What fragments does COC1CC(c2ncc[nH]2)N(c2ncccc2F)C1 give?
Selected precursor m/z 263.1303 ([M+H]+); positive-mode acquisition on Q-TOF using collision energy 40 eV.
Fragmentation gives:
strong (>30%): 163.0675
medium (5-30%): 195.0937 169.0779 137.0519 136.0566 119.0612 96.0251
weak (<5%): 143.0612 135.0490
Ion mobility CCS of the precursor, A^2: 154.6
